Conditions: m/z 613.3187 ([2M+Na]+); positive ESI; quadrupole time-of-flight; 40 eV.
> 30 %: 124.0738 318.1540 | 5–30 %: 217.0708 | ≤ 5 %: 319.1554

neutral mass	295.1644
formula	C13H21N5O3
smiles	COc1ncnc(N(C)C)c1NC(=O)NC1(C)CCOC1
